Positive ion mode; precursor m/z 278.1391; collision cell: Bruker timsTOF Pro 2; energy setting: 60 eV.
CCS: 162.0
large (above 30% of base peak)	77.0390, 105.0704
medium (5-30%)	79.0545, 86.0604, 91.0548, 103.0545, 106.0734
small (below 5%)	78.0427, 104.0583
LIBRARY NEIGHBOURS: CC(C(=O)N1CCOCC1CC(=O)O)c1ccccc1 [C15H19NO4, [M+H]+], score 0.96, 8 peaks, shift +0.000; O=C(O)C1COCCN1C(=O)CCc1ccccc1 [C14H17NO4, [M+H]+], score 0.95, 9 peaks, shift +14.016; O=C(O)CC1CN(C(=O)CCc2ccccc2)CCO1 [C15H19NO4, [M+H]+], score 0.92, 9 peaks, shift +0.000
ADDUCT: [M+H]+
NEUTRAL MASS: 277.1314
FORMULA: C15H19NO4
DIAGNOSTIC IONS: 91.0548 = benzyl/tropylium; 77.0390 = phenyl
NAME: 4-(3-phenylbutanoyl)morpholine-3-carboxylic acid
SMILES: CC(CC(=O)N1CCOCC1C(=O)O)c1ccccc1
